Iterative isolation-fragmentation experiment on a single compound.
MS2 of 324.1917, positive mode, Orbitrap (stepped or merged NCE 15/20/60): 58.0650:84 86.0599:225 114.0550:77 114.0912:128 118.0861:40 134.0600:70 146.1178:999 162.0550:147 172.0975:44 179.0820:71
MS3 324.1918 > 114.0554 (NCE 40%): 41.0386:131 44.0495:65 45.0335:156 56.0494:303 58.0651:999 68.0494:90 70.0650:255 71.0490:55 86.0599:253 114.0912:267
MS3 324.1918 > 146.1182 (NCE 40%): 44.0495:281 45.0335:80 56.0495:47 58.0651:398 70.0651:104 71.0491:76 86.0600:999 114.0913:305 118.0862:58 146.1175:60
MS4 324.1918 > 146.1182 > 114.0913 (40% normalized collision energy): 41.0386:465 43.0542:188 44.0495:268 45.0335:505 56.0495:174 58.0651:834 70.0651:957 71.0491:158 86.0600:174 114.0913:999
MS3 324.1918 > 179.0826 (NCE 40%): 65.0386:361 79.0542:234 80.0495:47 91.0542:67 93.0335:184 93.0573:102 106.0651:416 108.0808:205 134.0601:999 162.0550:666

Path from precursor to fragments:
C16H26N3O4+ -(C11H18N2O2)-> C5H8NO2+
C16H26N3O4+ -(C9H10N2O2)-> C7H16NO2+ -(CH4O)-> C6H12NO+
C16H26N3O4+ -(C7H15NO2)-> C9H11N2O2+
In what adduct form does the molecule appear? [M+H]+
Candidate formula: C16H25N3O4
Which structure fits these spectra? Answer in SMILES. CCc1c(C(=O)N2CCOCC2CCOC)[nH]c(C)c1C(N)=O
